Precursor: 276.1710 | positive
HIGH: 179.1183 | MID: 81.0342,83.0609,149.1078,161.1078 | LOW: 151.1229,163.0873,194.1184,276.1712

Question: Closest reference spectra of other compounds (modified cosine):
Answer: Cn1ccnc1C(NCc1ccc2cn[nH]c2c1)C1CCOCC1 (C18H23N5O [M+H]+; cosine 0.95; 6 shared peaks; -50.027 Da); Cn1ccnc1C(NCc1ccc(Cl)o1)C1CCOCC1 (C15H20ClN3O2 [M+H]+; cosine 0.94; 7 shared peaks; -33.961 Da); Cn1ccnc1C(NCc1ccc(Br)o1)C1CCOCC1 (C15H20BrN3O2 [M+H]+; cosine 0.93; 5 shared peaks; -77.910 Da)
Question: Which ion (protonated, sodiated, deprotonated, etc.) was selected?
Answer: [M+H]+
Question: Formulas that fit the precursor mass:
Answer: C8H21N9S (-1.2 ppm), C15H21N3O2 (+1.3 ppm), C10H21F4N3O (+6.0 ppm); 8 CHNOPSFCl formulas within 10 ppm
Question: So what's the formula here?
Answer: C15H21N3O2
Question: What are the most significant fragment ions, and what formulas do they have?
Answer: 179.1183 C10H15N2O+; 161.1078 C10H13N2+; 149.1078 C9H13N2+; 83.0609 C4H7N2+; 81.0342 C5H5O+
Question: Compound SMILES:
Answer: Cn1ccnc1C(NCc1ccco1)C1CCOCC1
Question: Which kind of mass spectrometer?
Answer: Bruker timsTOF Pro 2
Question: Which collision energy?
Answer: 20 eV
Question: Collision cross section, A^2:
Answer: 161.6
